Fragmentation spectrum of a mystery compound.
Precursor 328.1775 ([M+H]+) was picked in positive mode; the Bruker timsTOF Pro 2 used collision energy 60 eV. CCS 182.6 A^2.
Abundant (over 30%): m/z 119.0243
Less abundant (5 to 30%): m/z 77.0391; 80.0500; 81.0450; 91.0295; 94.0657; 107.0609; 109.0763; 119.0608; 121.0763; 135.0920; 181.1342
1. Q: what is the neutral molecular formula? C17H21N5O2
2. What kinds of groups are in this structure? amide; nitrile; pyrazole
3. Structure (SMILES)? CCn1nccc1C1OCCCC1CNC(=O)c1c[nH]c(C#N)c1
